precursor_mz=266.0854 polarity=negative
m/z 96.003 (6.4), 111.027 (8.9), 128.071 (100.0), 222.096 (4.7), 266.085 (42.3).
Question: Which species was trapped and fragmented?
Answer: [M-H]-
Question: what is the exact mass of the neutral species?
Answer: 267.0929
Question: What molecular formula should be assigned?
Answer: C13H17NO3S
Question: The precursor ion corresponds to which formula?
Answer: C13H16NO3S-
Question: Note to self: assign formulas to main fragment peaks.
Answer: 222.096 C12H16NOS-, 128.071 C6H10NO2-, 111.027 C6H7S-, 96.003 C5H4S-
Question: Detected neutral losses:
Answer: CO2 (carbon dioxide) to 222.096
Question: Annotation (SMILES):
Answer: CC(C(=O)N1CCC(C)(C(=O)O)C1)c1cccs1
Question: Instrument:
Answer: Bruker timsTOF Pro 2
Question: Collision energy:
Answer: stepped 20/40/60 eV
Question: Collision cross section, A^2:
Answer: 177.4
